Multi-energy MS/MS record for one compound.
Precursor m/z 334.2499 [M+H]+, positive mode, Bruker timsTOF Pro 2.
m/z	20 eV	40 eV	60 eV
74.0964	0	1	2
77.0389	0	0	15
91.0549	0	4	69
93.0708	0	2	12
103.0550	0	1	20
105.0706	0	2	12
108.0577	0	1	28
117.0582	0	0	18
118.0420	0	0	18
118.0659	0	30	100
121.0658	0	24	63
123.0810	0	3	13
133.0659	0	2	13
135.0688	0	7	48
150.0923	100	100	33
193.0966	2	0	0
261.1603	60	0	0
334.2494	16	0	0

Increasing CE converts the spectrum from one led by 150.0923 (C9H12NO+) to one led by 118.0659 (C8H8N+).
Question: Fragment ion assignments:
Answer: 261.1603 C15H21N2O2+, 150.0923 C9H12NO+, 135.0688 C8H9NO+, 133.0659 C9H9O+, 123.0810 C8H11O+, 121.0658 C8H9O+, 118.0659 C8H8N+, 105.0706 C8H9+
Question: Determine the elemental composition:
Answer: C19H31N3O2
Question: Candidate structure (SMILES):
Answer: CCN(CC)C(CNC(=O)NC1CCCC1)c1cccc(OC)c1
